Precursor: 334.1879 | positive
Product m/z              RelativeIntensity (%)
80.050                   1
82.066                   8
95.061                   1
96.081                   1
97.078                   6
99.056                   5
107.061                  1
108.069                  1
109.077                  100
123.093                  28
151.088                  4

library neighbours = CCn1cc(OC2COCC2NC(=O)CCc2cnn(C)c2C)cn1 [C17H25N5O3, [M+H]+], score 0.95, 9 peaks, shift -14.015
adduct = [M+H]+
candidate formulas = C11H26F3N5OS (-1.2 ppm), C16H23N5O3 (+1.6 ppm), C14H22F3N5O (+8.9 ppm), C16H28FNO3S (+9.7 ppm), C13H24F5N3O (-10.0 ppm); 23 CHNOPSFCl formulas within 10 ppm
formula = C16H23N5O3
fragments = 123.093 C7H11N2+; 109.077 C6H9N2+; 99.056 C4H7N2O+; 97.078 C5H9N2+; 82.066 C5H8N+
rdbe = 8
groups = amide, pyrazole
smiles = Cc1c(CCC(=O)NC2COCC2Oc2cnn(C)c2)cnn1C
instrument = Bruker timsTOF Pro 2
collision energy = 60 eV
ccs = 173.8
